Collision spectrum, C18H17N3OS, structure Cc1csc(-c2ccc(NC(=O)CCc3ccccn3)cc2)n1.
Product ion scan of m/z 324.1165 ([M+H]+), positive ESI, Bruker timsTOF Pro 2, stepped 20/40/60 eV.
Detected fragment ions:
<78.034, 0.11> <106.065, 0.64> <117.058, 0.03> <134.061, 1.00> <191.063, 0.03> <324.116, 0.05>
